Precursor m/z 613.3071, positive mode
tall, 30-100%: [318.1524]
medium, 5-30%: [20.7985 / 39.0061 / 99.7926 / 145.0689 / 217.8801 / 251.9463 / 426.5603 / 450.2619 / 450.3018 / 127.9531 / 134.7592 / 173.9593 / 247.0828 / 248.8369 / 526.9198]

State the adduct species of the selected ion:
[2M+Na]+
Suggest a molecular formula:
C16H22FNO3
Determine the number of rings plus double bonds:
6
Instrument:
Bruker timsTOF Pro 2
Energy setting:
60 eV
Collision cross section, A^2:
233.1
